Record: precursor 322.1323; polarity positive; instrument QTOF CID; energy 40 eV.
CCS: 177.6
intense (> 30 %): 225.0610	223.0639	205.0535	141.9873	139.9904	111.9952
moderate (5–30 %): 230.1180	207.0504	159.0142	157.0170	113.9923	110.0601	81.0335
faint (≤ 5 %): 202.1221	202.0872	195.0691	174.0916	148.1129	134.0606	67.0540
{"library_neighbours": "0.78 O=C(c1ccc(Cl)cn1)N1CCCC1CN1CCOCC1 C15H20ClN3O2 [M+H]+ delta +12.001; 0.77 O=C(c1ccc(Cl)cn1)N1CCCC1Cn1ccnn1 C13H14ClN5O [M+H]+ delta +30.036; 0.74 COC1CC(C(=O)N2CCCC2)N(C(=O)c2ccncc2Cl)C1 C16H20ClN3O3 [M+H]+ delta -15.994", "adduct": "[M+H]+", "neutral_mass": "321.1244", "formula": "C16H20ClN3O2", "precursor_ion": "C16H21ClN3O2+", "fragments": "223.0639 C11H12ClN2O+, 205.0535 C11H10ClN2+, 202.0872 C12H12NO2+, 157.0170 C6H6ClN2O+, 139.9904 C6H3ClNO+, 111.9952 C5H3ClN+, 110.0601 C6H8NO+, 81.0335 C5H5O+", "smiles": "O=C(NC1(C(=O)NCC2CC2)CCCC1)c1ccc(Cl)cn1"}
